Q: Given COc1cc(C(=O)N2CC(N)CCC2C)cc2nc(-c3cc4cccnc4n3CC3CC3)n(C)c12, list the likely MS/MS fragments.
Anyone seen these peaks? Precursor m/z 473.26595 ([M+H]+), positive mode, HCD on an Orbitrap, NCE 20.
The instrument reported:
less abundant (5-30%): 98.09601, 119.08528. abundant (30-100%): 359.15024, 473.26636.
